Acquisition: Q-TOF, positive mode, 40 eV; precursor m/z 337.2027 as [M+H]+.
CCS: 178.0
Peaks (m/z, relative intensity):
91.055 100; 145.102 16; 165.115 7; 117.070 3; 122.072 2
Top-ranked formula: C20H24N4O. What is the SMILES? O=C(N1CCN(c2cccnn2)CC1)C1(Cc2ccccc2)CCC1.
